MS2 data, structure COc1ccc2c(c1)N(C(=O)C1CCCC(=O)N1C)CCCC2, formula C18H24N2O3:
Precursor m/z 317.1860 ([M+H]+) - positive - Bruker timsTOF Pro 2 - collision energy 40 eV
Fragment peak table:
strong (>30%): 112.0762
medium (5-30%): 84.0815 135.0809
Collision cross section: 175.6
